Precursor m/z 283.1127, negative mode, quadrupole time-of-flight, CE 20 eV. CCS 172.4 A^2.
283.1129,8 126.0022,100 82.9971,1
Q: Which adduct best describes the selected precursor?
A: [M-H]-
Q: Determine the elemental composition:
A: C13H20N2O3S
Q: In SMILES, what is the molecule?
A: COC(CNC(=O)c1cc(C(N)=O)cs1)C(C)(C)C
